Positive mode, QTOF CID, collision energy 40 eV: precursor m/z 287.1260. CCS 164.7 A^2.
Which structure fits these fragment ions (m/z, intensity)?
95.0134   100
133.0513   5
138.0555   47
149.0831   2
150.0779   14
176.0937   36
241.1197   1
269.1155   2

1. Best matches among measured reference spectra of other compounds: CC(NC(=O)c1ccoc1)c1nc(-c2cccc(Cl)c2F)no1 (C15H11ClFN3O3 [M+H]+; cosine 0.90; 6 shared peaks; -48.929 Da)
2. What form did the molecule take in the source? [M+H]+
3. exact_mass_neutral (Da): 286.1178
4. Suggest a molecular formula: C13H14N6O2
5. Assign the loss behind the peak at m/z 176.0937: C5H5NO2
6. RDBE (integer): 10
7. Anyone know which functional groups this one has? amide, furan, pyrazole, pyrimidine
8. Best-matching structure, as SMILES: Cn1ncc2c(NCCNC(=O)c3ccco3)ncnc21
